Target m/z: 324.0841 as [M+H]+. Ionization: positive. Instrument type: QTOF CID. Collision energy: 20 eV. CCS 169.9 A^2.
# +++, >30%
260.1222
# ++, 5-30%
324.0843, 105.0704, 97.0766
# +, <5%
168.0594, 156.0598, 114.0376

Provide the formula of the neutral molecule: C14H17N3O2S2
Best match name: 2-[(2-methylphenyl)methanesulfonyl]-5-(pyrrolidin-1-yl)-1,3,4-thiadiazole
Deduced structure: Cc1ccccc1CS(=O)(=O)c1nnc(N2CCCC2)s1
